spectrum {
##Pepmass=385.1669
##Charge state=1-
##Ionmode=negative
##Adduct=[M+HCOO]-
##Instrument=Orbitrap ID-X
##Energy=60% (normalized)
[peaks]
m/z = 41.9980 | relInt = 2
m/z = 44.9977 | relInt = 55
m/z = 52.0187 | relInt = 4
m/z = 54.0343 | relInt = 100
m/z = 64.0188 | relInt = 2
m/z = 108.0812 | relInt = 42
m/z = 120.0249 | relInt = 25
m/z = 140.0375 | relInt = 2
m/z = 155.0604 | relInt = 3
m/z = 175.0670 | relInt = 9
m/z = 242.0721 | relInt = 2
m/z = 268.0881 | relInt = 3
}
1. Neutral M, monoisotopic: 340.1699
2. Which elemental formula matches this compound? C19H21FN4O
3. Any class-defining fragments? 41.9980 = cyanate
4. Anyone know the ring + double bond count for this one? 11
5. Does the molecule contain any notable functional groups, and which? amide, tertiary amine, benzene ring, pyrrolidine, pyrazole, aryl fluoride, alkyne
6. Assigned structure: Cn1nc(-c2ccc(F)cc2)cc1C(=O)NCC#CCN1CCCC1
